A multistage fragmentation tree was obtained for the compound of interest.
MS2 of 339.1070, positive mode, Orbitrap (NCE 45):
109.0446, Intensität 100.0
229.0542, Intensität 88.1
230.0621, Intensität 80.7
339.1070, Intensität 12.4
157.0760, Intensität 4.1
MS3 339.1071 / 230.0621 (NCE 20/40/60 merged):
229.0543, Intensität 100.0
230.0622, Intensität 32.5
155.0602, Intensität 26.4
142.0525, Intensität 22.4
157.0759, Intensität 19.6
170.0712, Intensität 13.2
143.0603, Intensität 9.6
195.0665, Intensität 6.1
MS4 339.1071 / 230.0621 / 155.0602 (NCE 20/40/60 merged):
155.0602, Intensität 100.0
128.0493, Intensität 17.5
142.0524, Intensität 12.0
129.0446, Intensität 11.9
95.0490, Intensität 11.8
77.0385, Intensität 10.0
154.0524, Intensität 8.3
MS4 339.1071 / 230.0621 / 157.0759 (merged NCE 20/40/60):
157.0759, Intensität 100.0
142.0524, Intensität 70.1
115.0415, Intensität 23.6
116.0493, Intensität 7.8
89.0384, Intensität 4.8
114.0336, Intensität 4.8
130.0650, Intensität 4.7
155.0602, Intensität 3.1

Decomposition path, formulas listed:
C18H16FN4S+, minus C7H6F gives C11H10N4S+
Which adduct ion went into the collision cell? [M+H]+. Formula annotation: C18H15FN4S. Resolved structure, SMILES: Cn1c(SCc2ccc(F)cc2)nnc1-c1c[nH]c2ccccc12.
